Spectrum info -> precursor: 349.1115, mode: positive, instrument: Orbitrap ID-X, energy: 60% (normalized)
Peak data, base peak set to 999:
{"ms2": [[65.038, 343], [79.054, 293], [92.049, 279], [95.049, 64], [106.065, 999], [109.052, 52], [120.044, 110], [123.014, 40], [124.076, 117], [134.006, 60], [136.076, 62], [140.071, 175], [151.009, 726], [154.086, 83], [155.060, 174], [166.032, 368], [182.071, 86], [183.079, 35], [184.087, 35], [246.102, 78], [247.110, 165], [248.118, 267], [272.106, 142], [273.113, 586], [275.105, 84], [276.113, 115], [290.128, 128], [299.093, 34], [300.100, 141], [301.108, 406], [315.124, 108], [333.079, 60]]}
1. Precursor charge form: [M+H-H2O]+
2. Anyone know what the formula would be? C19H18N4O2S
3. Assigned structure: COc1ccnc(C[S+]([O-])c2nc3ccc(-n4cccc4)cc3[nH]2)c1C
